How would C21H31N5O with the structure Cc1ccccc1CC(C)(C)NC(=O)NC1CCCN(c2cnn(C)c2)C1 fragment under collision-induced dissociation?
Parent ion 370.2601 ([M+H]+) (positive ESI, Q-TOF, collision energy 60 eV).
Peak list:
**Abundant** 108.056 / 136.088 / 164.119
**Less abundant** 95.062 / 105.071 / 122.072
**Low abundance** 110.072
